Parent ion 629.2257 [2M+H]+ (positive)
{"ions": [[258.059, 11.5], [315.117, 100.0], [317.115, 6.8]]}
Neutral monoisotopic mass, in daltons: 314.1089
Elemental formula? C17H18N2O2S
Top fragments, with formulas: 258.059 C14H12NO2S+
Top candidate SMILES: c1(NC(=O)c2sccc2C)cc(C(=O)NC2CC2)ccc1C
Structure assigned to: N-[5-(cyclopropylcarbamoyl)-2-methylphenyl]-3-methylthiophene-2-carboxamide
Instrument: Bruker timsTOF Pro 2
Collision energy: 20 eV
CCS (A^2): 242.2
